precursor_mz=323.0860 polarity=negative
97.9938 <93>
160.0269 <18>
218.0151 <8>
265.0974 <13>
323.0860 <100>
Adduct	[M-H]-
Formula	C18H16N2O2S
Smiles	O=C(Nc1nccs1)c1ccc(OCCc2ccccc2)cc1
Instrument	Orbitrap ID-X
Collision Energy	merged NCE 20/45/60
